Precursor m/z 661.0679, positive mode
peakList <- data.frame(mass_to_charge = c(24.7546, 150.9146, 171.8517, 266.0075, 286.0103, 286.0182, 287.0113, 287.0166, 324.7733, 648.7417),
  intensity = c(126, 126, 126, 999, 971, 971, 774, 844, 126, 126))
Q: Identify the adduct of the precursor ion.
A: [2M+H]+
Q: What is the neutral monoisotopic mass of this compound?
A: 330.0297
Q: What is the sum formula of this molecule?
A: C10H10F4N2O4S
Q: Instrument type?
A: Bruker timsTOF Pro 2
Q: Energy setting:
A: 40 eV
Q: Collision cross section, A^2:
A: 216.7
